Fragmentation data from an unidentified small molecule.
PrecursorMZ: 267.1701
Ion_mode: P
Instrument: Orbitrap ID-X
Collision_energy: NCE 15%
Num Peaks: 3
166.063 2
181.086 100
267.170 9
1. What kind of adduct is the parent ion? [M+H]+
2. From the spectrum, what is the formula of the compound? C14H22N2O3
3. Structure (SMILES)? O(C)c1ccc(CN2CCNCC2)c(OC)c1OC
4. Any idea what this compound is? Trimetazidine
